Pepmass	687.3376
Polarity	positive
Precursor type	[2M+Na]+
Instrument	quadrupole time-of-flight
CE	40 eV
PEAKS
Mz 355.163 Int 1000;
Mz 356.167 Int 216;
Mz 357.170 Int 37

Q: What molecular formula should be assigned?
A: C18H24N2O4
Q: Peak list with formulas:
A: 355.163 C18H24N2NaO4+
